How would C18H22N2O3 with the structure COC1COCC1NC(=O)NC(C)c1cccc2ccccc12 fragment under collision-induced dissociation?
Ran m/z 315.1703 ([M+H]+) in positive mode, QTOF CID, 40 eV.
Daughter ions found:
30-100%: 118.0866 155.0858
5-30%: 86.0606 153.0703 154.0774
0-5%: 71.0498 129.0699
CCS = 253.8
